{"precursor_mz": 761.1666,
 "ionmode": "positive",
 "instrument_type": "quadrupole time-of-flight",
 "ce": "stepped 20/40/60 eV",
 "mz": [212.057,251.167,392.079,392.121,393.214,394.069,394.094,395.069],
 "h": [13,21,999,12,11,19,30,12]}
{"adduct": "[2M+Na]+", "formula": "C17H15N5O3S", "smiles": "COc1ccc(-c2nc(CSc3nncn3Cc3ccco3)no2)cc1"}
